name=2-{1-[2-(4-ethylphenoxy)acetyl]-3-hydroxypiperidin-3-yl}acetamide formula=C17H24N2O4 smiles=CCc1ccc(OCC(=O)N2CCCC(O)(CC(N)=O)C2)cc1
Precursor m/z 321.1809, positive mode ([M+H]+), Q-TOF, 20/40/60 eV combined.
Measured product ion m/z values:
321.1813 = 496 C17H25N2O4+
303.1705 = 1000 C17H23N2O3+
286.1438 = 959 C17H20NO3+
258.1495 = 396 C16H20NO2+
165.0788 = 220 C9H11NO2+
153.1027 = 664 C8H13N2O+
141.1031 = 225 C7H13N2O+
138.0917 = 216 C8H12NO+
136.0765 = 552 C8H10NO+
135.0810 = 483 C9H11O+
124.0759 = 265 C7H10NO+
105.0700 = 522 C8H9+
103.0544 = 233 C8H7+
96.0811 = 624 C6H10N+
79.0543 = 437 C6H7+
77.0387 = 252 C6H5+
CCS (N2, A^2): 179.7
